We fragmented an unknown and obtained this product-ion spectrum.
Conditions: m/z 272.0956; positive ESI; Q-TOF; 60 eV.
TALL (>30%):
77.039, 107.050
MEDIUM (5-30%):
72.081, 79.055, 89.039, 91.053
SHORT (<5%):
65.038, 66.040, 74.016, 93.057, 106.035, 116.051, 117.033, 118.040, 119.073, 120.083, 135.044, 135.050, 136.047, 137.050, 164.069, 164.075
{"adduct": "[M+H]+", "neutral_mass": "271.0878", "formula": "C12H17NO4S", "rdbe": "5", "smiles": "CCN(CC)S(=O)(=O)c1cc(C(=O)O)ccc1C"}
